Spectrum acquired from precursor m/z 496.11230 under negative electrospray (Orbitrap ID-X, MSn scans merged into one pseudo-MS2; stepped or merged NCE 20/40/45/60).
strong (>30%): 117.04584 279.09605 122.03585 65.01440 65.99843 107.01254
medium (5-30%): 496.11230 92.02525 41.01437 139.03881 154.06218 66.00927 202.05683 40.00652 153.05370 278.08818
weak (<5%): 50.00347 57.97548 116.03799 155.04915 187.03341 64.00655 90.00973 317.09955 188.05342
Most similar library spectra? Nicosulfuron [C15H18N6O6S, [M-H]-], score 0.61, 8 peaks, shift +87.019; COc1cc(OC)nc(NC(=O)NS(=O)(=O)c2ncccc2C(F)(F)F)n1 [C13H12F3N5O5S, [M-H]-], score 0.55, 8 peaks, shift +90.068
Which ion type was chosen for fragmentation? [M-H]-
Composition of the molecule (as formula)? C23H23N5O4S2
SMILES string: c1cc(Nc2nc(-c3ccc(CC)cc3)cs2)ccc1S(=O)(=O)Nc1cc(OC)nc(OC)n1
Proper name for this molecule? N-(2,6-dimethoxypyrimidin-4-yl)-4-{[4-(4-ethylphenyl)-1,3-thiazol-2-yl]amino}benzenesulfonamide
